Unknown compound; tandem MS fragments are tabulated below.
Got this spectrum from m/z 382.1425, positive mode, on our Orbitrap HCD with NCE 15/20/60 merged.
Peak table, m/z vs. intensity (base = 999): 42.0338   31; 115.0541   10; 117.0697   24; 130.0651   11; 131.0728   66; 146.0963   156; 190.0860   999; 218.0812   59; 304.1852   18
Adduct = [M+H]+
Formula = C17H23N3O5S
Smiles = COC(=O)N1CCc2ccccc2C1C(=O)N1CCN(S(C)(=O)=O)CC1
